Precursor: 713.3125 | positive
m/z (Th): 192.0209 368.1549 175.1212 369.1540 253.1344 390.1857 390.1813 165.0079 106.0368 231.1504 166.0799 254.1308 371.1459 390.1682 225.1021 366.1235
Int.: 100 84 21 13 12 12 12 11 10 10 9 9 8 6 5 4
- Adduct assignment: [2M+Na]+
- Empirical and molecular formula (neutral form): C17H23N5OS
- Which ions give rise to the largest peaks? 192.0209 C6H7N3NaOS+, 106.0368 C3H5N3Na+
- Enter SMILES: N(C(=O)C(C)Sc1nncn1C)c1ccccc1N1CCCCC1
- Instrument: Bruker timsTOF Pro 2
- Energy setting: 60 eV
- CCS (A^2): 261.1
